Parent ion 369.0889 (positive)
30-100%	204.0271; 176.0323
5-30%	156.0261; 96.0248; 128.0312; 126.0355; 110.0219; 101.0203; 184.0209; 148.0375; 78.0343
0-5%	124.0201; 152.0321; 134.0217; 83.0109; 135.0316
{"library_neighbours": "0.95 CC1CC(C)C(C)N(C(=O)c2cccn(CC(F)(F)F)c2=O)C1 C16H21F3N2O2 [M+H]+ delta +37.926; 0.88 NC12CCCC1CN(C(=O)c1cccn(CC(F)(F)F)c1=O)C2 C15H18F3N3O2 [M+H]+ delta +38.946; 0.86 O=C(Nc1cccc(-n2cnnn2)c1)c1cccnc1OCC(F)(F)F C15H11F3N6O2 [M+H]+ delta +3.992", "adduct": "[M+H]+", "formula": "C17H15F3N2O2S", "smiles": "CC1CN(C(=O)c2cccn(CC(F)(F)F)c2=O)c2ccccc2S1", "instrument": "Bruker timsTOF Pro 2", "collision_energy": "60 eV", "ccs": "176.3"}
